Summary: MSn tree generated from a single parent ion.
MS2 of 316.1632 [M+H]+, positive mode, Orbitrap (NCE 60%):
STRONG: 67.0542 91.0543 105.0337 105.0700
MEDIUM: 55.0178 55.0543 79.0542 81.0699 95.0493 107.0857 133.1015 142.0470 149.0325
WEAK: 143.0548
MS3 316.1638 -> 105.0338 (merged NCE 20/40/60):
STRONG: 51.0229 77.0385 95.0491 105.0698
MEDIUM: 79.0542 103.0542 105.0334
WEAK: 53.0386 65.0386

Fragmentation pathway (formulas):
C15H21F3N3O+ -(C8H16F3N3)-> C7H5O+
Which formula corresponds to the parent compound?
C15H20F3N3O
2D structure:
O=C(NCc1ncc(C(F)(F)F)[nH]1)C1CC1C1CCCCC1
